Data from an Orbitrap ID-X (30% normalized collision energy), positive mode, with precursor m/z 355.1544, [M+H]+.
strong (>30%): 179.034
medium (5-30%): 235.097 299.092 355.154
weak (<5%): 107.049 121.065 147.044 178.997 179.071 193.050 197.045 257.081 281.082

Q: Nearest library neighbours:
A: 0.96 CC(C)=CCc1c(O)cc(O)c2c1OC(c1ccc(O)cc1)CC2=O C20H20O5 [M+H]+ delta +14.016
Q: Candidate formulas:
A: C12H24FN4O5P (+0.8 ppm), C17H18F4N4 (+1.0 ppm), C21H22O5 (+1.1 ppm), C9H22F4N6O2S (+2.9 ppm); 32 CHNOPSFCl formulas within 5 ppm
Q: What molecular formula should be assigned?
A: C21H22O5
Q: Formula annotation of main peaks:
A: 299.092 C17H15O5+, 235.097 C13H15O4+, 179.034 C9H7O4+
Q: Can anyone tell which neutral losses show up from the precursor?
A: C4H8 (butene) to 299.092
Q: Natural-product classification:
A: Shikimates and Phenylpropanoids / Flavonoids
Q: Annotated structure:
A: COc1cc(O)c(CC=C(C)C)c2c1C(=O)CC(c1ccc(O)cc1)O2
Q: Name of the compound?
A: Isoxanthohumol(Sophora)
